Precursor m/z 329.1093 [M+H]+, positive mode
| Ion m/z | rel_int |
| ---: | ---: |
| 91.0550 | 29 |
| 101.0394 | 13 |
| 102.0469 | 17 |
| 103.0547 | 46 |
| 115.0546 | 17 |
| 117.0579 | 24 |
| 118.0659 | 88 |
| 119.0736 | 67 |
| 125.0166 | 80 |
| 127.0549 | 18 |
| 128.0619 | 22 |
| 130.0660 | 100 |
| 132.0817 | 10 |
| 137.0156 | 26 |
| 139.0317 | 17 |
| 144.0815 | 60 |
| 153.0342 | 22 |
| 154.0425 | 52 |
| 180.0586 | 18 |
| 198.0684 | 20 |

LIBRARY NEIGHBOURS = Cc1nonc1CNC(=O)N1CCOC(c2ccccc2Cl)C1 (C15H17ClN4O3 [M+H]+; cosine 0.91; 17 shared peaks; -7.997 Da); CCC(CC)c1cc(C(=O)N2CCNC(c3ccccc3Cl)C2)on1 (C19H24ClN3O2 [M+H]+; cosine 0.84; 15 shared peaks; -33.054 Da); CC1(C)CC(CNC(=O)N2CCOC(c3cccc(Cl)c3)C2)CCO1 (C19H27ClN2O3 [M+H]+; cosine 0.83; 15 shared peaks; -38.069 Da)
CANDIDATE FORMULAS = C12H24O6S2 (+1.8 ppm), C15H21ClN2O2S (+2.4 ppm), C14H21N2O3PS (+3.0 ppm), C13H17F5N2S (-3.8 ppm), C10H21FN4O3S2 (-5.8 ppm); 74 CHNOPSFCl formulas within 10 ppm
FORMULA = C15H21ClN2O2S
DIAGNOSTIC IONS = 91.0550 = benzyl/tropylium
GROUPS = amide, primary amine, thioether, benzene ring, morpholine, aryl chloride
SMILES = CSCCC(N)C(=O)N1CCOC(c2ccccc2Cl)C1
INSTRUMENT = Bruker timsTOF Pro 2
COLLISION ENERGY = 60 eV
CCS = 175.7
